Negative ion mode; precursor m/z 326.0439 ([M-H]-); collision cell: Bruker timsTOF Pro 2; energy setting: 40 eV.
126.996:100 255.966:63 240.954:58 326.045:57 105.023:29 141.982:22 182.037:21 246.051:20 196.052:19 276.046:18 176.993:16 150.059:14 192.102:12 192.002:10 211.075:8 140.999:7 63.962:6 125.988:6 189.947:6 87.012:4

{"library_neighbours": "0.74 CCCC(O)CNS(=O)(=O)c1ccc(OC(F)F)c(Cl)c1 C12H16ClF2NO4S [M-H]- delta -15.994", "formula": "C12H16ClF2NO3S", "precursor_ion": "C12H15ClF2NO3S-", "fragments": "276.046 C11H15ClNO3S-; 255.966 C7H5ClF2NO3S-; 240.954 C7H4ClF2O3S-; 176.993 C7H4ClF2O-; 150.059 C5H12NO2S-; 126.996 C6H4ClO-; 125.988 C6H3ClO-; 63.962 O2S-", "rdbe": "4", "smiles": "CCC(C)(C)NS(=O)(=O)c1ccc(OC(F)F)c(Cl)c1"}
